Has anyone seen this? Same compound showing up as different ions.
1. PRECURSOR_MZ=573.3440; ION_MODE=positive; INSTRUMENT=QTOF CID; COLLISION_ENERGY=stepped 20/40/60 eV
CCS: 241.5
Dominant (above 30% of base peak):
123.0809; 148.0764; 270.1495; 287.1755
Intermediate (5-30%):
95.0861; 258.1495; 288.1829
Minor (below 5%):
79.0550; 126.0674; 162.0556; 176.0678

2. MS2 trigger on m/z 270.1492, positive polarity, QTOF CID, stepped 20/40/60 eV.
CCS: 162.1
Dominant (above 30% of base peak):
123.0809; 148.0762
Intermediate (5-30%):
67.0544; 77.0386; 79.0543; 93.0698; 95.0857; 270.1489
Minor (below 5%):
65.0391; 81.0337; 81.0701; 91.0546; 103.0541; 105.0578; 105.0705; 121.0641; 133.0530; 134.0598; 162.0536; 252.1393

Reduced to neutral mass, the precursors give 286.1684 from 573.3440 as [2M+H]+, 286.1685 from 270.1492 as [M+H-NH3]+.
What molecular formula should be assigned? C17H22N2O2
Can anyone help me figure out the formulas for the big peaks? from the [2M+H]+ precursor, 287.1755 C17H23N2O2+; 270.1495 C17H20NO2+; 148.0764 C9H10NO+; 123.0809 C8H11O+; 95.0861 C7H11+
Connectivity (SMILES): NCc1ccc2c(c1)OCCN2C(=O)C1C2CCCCC21
